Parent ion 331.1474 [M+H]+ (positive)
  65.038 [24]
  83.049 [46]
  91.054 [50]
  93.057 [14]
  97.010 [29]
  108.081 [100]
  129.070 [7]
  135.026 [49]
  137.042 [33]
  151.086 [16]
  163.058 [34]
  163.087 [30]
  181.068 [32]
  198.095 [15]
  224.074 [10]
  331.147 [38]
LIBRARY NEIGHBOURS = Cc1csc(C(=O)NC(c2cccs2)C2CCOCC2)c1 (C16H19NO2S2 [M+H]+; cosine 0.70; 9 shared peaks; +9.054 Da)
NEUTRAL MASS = 330.1402
CANDIDATE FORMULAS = C18H22N2O2S (-0.2 ppm), C16H16F2N6 (-1.0 ppm), C13H23ClN6S (+2.4 ppm), C15H20F2N2O4 (+3.1 ppm); 28 CHNOPSFCl formulas within 5 ppm
FORMULA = C18H22N2O2S
SMILES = Cc1ccccc1NC(=O)NCC1(c2cccs2)CCOCC1
INSTRUMENT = Orbitrap ID-X, MSn scans merged into one pseudo-MS2
COLLISION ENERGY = NCE 20/30/40/60 merged
